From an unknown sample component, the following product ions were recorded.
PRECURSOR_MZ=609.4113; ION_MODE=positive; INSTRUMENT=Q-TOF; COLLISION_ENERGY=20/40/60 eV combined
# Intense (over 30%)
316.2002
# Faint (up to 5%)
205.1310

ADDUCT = [2M+Na]+
FORMULA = C16H27N3O2
SMILES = O=C(NCC1CC1)C1CCCN(C(=O)NCC2CCC2)C1
NAME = N1-(cyclobutylmethyl)-N3-(cyclopropylmethyl)piperidine-1,3-dicarboxamide
